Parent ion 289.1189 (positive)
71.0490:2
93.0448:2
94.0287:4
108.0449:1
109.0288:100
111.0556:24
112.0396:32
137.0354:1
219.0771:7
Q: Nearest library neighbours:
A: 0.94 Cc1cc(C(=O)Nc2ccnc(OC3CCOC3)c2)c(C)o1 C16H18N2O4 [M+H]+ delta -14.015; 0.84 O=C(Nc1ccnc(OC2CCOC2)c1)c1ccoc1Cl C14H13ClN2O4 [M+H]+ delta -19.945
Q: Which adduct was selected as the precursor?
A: [M+H]+
Q: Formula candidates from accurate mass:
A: C8H22ClN4O3P (-0.6 ppm), C15H16N2O4 (+2.1 ppm), C13H21O5P (-3.6 ppm), C13H21FN2S2 (-4.8 ppm), C12H20N2O4S (-9.6 ppm); 38 CHNOPSFCl formulas within 10 ppm
Q: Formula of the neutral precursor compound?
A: C15H16N2O4
Q: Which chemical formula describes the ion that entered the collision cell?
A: C15H17N2O4+
Q: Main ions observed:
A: 219.0771 C11H11N2O3+, 112.0396 C5H6NO2+, 111.0556 C5H7N2O+, 109.0288 C6H5O2+, 94.0287 C5H4NO+
Q: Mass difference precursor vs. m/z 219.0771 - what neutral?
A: C4H6O
Q: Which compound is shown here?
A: 2-methyl-N-[2-(oxolan-3-yloxy)pyridin-4-yl]furan-3-carboxamide
Q: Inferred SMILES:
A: Cc1occc1C(=O)Nc1ccnc(OC2CCOC2)c1
Q: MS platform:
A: Bruker timsTOF Pro 2
Q: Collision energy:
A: 40 eV
Q: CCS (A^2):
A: 168.9
